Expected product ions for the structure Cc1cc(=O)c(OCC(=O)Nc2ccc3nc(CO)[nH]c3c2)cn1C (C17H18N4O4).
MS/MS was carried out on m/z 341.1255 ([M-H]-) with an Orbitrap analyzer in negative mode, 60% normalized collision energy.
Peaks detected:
Large, above 30% of base peak: 131.048	161.059 | Medium, 5-30%: 41.998	132.056	137.047	158.035 | Small, below 5%: 123.032	138.056	160.051	172.051	188.045
